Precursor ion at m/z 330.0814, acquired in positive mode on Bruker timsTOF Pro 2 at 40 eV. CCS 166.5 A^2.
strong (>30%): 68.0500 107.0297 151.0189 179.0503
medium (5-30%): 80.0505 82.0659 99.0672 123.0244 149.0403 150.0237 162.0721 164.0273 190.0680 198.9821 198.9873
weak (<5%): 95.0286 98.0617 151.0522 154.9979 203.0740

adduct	[M+H]+
neutral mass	329.0733
precursor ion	C14H17FNO5S+
fragments	198.9873 C8H4FO3S+; 107.0297 C7H4F+; 99.0672 C5H9NO+; 82.0659 C5H8N+; 68.0500 C4H6N+
formula	C14H16FNO5S
rdbe	7
groups	alcohol, methoxy, sulfonamide, benzene ring, pyrrolidine, furan, aryl fluoride
smiles	COC1CC(CO)N(S(=O)(=O)c2cc3cc(F)ccc3o2)C1
